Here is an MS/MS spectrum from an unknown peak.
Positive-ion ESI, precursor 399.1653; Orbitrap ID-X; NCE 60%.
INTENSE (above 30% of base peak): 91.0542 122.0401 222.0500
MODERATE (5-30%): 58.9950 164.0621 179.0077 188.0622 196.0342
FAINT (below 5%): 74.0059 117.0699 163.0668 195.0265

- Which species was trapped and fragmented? [M+H]+
- Composition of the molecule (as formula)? C21H23FN4OS
- Please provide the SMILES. CC(CCc1ccccc1)NC(=O)C(C)Sc1n[nH]c(-c2ccccc2F)n1
